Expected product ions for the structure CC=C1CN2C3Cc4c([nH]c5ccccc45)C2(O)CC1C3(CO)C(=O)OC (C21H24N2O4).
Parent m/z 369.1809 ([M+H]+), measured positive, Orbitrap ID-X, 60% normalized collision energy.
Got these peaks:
79.0539:2.1; 106.0649:3.1; 130.0649:6.8; 132.0805:6.2; 138.0911:2.6; 144.0806:3.9; 151.0627:5.4; 152.0705:6.9; 156.0807:2.4; 159.0915:4.7; 164.0707:2.6; 166.0862:100.0; 168.0806:2.2; 172.0759:2.4; 184.0758:5.8; 265.1342:3.9
